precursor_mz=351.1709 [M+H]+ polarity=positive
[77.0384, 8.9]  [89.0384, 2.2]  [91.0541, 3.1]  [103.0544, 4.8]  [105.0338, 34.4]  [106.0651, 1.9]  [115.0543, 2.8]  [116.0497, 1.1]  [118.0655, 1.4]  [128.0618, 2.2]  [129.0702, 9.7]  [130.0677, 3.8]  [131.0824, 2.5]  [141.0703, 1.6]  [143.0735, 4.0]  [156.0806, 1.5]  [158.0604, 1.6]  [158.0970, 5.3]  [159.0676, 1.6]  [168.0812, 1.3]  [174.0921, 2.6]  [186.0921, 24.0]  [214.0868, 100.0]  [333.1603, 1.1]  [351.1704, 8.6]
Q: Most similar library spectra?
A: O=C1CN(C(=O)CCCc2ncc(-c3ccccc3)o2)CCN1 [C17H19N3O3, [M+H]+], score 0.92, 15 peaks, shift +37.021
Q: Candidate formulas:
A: C21H22N2O3 (+1.7 ppm), C19H24F2N2S (+2.3 ppm), C19H27O4P (-3.1 ppm), C15H24F2N2O5 (-4.9 ppm), C18H32Cl2S (+9.8 ppm); 58 CHNOPSFCl formulas within 10 ppm
Q: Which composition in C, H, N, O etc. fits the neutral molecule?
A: C21H22N2O3
Q: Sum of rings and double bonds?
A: 12
Q: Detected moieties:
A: amide, methoxy, benzene ring
Q: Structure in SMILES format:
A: COCc1ccc(NC(=O)CCCc2ncc(-c3ccccc3)o2)cc1
Q: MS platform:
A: Bruker timsTOF Pro 2
Q: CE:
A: 20/40/60 eV combined
Q: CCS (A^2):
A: 196.9
